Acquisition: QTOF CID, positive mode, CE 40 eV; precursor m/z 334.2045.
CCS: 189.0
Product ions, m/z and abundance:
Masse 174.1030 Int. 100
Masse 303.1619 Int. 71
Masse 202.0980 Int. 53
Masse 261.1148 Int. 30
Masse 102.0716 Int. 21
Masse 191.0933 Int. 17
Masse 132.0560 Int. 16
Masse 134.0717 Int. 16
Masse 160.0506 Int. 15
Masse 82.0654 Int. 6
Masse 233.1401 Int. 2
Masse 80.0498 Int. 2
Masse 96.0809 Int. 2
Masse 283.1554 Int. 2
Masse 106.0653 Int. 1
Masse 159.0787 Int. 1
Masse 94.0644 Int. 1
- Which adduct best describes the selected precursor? [M+H]+
- Formula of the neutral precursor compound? C17H24FN5O
- Inferred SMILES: CNCC1CC(F)CN1C(=O)c1cc(C)nc2c1cnn2C(C)C
